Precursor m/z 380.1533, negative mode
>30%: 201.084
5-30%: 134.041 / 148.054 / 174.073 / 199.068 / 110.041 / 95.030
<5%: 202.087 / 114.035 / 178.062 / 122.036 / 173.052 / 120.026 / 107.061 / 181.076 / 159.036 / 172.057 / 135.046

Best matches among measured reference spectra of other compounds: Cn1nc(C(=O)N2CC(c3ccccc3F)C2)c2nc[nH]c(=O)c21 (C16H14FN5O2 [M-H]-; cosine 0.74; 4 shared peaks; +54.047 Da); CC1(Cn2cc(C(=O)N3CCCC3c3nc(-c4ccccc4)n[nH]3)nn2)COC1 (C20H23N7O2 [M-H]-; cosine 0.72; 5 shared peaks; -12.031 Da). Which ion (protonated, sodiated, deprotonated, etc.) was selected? [M-H]-. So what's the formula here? C20H20FN5O2. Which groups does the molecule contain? amide, benzene ring, pyrazole, aryl fluoride. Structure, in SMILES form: O=C(Nc1cc(C2CCCO2)n[nH]1)c1nn(-c2cccc(F)c2)c2c1CCC2. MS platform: Bruker timsTOF Pro 2. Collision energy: 60 eV. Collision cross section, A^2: 203.5.
